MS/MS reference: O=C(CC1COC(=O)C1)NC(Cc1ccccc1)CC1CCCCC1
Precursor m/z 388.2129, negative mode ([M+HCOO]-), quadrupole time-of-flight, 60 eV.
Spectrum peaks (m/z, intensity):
- 82.0308		14 <C4H4NO->
- 98.0614		100 <C5H8NO->
- 168.0699		8
Collision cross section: 197.3
